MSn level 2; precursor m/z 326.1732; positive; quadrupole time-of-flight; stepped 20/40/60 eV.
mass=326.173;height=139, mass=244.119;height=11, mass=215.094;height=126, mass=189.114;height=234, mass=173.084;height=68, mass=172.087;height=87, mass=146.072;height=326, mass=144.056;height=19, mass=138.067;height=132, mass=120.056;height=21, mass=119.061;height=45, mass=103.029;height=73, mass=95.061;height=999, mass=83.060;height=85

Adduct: [M+H]+
Neutral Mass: 325.1651
Formula: C16H19N7O
Fragments: 215.094 C11H11N4O+; 189.114 C10H13N4+; 172.087 C10H10N3+; 146.072 C8H8N3+; 138.067 C6H8N3O+; 103.029 C6H3N2+; 95.061 C5H7N2+; 83.060 C4H7N2+
Groups: nitrile, urea, pyridine, piperazine, pyrazole
Smiles: Cn1nccc1CNC(=O)N1CCN(c2ccc(C#N)cn2)CC1
